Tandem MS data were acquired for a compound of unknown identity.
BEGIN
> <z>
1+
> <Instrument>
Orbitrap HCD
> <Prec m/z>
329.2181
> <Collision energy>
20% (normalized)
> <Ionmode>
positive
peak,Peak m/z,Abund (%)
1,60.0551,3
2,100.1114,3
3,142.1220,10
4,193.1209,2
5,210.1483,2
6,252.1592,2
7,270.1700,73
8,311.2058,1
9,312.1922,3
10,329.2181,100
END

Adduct [M+H]+ -> M = 329.2181 - 1.0073 = 328.2108 Da
Mass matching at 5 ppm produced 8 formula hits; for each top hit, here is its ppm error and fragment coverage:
C13H30F2N4OS 0.0 ppm, 95%
C15H28N4O4 -0.7 ppm, 99%
C10H29ClN8O2 +1.9 ppm, 90%
C9H29N8O3P +2.4 ppm, 97%
C15H28N4O4 (-0.7 ppm, RDBE 4) gives the best fit to the product ions.
MS2 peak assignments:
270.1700 C14H24NO4+, loss of CH5N3
142.1220 C8H16NO+, loss of C7H13N3O3
100.1114 C6H14N+, loss of C9H15N3O4
60.0551 CH6N3+, loss of C14H23NO4
Fragment-to-structure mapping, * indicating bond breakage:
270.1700 *C1CC(C(=O)O)C(O)C1C(NC(C)=O)C(CC)CC
142.1220 *C(NC(C)=O)C(CC)CC
100.1114 *NC(*)C(CC)CC
60.0551 *N=C(N)N
Based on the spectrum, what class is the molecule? Amino acids, peptides, and analogues
Thus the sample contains Peramivir (C15H28N4O4), drawn as CCC(CC)C(NC(C)=O)C1C(N=C(N)N)CC(C(=O)O)C1O.
